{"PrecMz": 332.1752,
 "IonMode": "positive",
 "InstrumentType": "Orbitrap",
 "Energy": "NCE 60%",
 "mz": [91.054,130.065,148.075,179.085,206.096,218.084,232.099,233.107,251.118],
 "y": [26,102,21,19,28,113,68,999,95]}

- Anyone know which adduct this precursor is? [M+H]+
- what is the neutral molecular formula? C21H21N3O
- Candidate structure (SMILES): Cc1ccc2nc(C(=O)N3CCCC3)cc(Nc3ccccc3)c2c1
